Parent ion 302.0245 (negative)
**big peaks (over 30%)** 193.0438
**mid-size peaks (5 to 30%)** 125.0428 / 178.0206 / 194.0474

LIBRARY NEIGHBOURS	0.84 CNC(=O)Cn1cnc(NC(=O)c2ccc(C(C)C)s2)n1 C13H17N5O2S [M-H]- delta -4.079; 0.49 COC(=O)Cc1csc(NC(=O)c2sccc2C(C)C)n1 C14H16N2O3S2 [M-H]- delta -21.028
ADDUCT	[M-H]-
FORMULA	C11H11F2N3OS2
PRECURSOR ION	C11H10F2N3OS2-
FRAGMENTS	125.0428 C7H9S-
SMILES	CCc1sc(C(=O)Nc2nnc(C(F)F)s2)cc1C
INSTRUMENT	Bruker timsTOF Pro 2
COLLISION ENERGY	40 eV
CCS	167.2
